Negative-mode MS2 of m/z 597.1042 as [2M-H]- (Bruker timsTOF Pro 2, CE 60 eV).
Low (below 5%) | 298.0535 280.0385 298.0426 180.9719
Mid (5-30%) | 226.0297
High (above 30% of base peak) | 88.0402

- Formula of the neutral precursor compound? C13H14ClNO5
- Give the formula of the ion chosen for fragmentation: C26H27Cl2N2O10-
- Can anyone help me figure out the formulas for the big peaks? 88.0402 C3H6NO2-
- List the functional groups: carboxylic acid; amide; benzene ring; aryl chloride
- Any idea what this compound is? 2-[2-(8-chloro-2,3-dihydro-1,4-benzodioxin-6-yl)-N-methylacetamido]acetic acid
- SMILES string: CN(CC(=O)O)C(=O)Cc1cc(Cl)c2c(c1)OCCO2
